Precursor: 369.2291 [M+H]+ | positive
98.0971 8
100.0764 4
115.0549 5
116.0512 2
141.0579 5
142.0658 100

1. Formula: C21H28N4O2
2. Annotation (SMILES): O=C(NCc1cccc2cccnc12)N1CCC(CN2CCOCC2)CC1
3. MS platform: Bruker timsTOF Pro 2
4. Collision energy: 60 eV
5. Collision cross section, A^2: 198.4
